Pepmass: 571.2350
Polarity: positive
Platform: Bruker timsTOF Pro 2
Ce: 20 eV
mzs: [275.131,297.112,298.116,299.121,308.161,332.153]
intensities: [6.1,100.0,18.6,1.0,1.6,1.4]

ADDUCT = [2M+Na]+
FORMULA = C14H15FN4O
PRECURSOR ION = C28H30F2N8NaO2+
FRAGMENTS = 297.112 C14H15FN4NaO+
